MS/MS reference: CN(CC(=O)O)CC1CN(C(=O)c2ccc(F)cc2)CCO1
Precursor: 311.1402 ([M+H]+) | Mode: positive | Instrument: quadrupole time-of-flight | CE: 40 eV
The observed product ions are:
Ion m/z | 95.030 | 123.024 | 128.071 | 167.051
RA | 15 | 100 | 10 | 5
